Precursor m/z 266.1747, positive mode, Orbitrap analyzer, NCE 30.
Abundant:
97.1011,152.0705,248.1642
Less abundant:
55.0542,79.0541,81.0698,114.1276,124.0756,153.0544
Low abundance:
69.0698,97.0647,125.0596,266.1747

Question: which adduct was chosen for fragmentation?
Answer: [M+H]+
Question: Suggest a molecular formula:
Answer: C15H23NO3
Question: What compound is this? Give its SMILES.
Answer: C1=CCC(C(=O)O)C(C(=O)NC2CCC(C)CC2)C1
